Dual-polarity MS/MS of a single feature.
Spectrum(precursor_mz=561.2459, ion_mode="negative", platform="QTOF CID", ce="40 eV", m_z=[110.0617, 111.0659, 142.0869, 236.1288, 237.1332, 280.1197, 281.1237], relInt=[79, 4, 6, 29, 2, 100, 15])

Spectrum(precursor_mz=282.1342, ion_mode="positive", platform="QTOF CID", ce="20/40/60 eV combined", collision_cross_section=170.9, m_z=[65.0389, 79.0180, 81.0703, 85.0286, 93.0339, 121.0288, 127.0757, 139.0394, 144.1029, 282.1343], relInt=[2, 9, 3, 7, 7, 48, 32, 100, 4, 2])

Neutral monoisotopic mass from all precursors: 281.1266 from 561.2459 as [2M-H]-; 281.1269 from 282.1342 as [M+H]+.
Based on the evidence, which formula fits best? C14H19NO5. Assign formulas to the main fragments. from the [2M-H]- precursor, 280.1197 C14H18NO5-, 236.1288 C13H18NO3-, 142.0869 C7H12NO2-, 110.0617 C6H8NO-. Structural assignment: Cc1oc(CNC(=O)CCC2CCCO2)cc1C(=O)O.
